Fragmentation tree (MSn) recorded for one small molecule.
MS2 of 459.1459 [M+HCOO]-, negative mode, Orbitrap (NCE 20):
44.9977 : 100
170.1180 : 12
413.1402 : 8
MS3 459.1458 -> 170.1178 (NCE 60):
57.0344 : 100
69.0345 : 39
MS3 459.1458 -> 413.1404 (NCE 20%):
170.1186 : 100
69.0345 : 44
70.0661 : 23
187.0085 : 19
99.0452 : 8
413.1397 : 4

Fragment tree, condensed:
C21H29Cl2N2O5- -(C12H13Cl2NO3)-> C9H16NO2-
C21H29Cl2N2O5- -(CH2O2)-> C20H27Cl2N2O3-
FORMULA	C20H28Cl2N2O3
SMILES	CC(C)(CNC(=O)N1CCOC2(CCOCC2)CC1)c1ccc(Cl)c(Cl)c1
